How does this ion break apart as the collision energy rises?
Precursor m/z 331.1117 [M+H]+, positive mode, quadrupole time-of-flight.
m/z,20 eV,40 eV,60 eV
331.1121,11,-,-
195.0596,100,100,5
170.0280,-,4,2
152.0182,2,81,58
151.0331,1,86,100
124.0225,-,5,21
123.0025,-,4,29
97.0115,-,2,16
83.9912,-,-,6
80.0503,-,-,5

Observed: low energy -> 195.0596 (C9H11N2OS+) base peak; high energy -> 151.0331 (C7H7N2S+) base peak.
- Give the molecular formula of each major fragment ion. 195.0596 C9H11N2OS+, 152.0182 C7H6NOS+, 151.0331 C7H7N2S+, 124.0225 C6H6NS+, 123.0025 C5H3N2S+
- Composition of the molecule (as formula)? C17H18N2O3S
- Proposed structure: COc1ccc2c(c1)CN(C(=O)c1csc(C3CC3)n1)CCO2
